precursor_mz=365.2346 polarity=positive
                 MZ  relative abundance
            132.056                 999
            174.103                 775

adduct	[M+H]+
formula	C22H28N4O
precursor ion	C22H29N4O+
fragments	174.103 C10H12N3+, 132.056 C7H6N3+
name	4-(benzyloxy)-1-{[1-(propan-2-yl)-1H-pyrazolo[3,4-b]pyridin-5-yl]methyl}piperidine
smiles	CC(C)n1ncc2cc(CN3CCC(OCc4ccccc4)CC3)cnc21
instrument	Bruker timsTOF Pro 2
collision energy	40 eV
ccs	201.0
